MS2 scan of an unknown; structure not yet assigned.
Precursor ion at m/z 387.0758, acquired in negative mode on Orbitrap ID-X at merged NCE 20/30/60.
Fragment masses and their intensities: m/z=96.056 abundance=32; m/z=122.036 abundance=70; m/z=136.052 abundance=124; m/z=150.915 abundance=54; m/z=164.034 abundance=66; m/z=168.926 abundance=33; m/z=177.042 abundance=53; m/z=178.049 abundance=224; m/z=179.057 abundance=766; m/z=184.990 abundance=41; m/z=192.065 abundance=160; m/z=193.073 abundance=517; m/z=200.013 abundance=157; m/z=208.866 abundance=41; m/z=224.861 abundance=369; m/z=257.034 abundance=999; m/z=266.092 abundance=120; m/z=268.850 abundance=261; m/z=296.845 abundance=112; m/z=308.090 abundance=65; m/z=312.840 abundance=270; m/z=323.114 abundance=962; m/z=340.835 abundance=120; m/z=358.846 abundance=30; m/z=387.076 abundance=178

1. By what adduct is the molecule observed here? [M-H]-
2. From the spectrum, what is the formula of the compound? C17H16N4O5S
3. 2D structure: Cn1c(=O)c2c(nc(S(C)(=O)=O)n2C)n(CC#Cc2cccc(O)c2)c1=O
